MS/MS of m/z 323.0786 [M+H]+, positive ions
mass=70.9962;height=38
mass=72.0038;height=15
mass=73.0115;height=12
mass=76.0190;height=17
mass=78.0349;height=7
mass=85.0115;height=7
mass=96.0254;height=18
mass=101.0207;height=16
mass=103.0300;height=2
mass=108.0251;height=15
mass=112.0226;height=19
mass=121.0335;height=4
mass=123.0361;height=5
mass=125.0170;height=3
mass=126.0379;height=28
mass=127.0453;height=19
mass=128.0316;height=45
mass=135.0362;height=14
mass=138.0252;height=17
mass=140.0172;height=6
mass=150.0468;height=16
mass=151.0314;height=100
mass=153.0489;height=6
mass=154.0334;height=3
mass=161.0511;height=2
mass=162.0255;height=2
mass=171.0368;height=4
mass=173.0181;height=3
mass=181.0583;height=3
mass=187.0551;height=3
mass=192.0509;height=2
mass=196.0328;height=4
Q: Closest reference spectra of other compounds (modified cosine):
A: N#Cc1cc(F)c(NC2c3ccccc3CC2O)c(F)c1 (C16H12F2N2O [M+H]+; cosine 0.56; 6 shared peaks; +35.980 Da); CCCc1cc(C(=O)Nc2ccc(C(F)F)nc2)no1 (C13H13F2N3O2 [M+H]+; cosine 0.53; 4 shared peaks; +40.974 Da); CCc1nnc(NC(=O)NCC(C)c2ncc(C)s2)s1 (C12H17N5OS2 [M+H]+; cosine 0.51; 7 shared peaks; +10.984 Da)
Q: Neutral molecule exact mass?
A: 322.0700
Q: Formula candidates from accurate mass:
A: C12H19Cl2F3O2 (-0.3 ppm), C14H15N2O5P (-1.7 ppm), C14H12F2N4OS (+4.1 ppm); 84 CHNOPSFCl formulas within 10 ppm
Q: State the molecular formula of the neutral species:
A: C14H12F2N4OS
Q: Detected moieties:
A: pyridine, thiazole
Q: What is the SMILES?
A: c1(-c2ccc(C(F)F)nc2)noc(-c2sc(CC)nc2C)n1
Q: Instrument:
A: Bruker timsTOF Pro 2
Q: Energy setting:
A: 60 eV
